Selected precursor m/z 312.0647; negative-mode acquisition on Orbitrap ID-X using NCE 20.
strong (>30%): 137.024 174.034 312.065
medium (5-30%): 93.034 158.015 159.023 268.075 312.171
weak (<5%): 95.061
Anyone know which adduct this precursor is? [M-H]-. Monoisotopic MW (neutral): 313.0732. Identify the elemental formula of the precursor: C12H14N3O5S-. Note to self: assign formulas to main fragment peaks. 174.034 C5H8N3O2S-, 158.015 C5H6N2O2S-, 137.024 C7H5O3-. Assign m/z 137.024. C7H5O3-. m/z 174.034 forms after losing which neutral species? C7H6O3. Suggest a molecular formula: C12H15N3O5S. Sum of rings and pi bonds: 7. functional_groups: carboxylic acid; sulfonamide; furan; pyrazole. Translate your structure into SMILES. Cc1n[nH]c(C)c1S(=O)(=O)NCc1cc(C(=O)O)c(C)o1.
